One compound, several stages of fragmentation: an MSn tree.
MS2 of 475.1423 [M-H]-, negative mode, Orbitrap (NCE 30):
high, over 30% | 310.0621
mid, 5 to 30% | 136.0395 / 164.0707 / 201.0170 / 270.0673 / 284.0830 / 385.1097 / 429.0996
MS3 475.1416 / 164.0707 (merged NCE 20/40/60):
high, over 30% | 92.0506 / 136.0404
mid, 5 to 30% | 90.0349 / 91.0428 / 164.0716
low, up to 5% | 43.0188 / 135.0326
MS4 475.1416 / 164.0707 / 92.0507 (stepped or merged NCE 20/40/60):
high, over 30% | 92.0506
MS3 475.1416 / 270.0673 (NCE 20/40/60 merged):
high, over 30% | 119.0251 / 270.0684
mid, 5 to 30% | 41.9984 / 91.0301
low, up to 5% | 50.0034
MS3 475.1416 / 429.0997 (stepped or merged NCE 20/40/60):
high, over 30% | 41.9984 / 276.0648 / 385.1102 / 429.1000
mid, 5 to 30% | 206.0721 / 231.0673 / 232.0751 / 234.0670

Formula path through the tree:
C25H20FN4O5-, minus C16H10FN3O3 gives C9H10NO2-, minus C3H4O2 gives C6H6N-
C25H20FN4O5-, minus C2H6O gives C23H14FN4O4-
Question: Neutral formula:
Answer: C25H21FN4O5
Question: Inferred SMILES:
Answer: CCOC(=O)c1ccccc1NC(=O)Cn1c(=O)n(Cc2ccc(F)cc2)c(=O)c2ncccc21
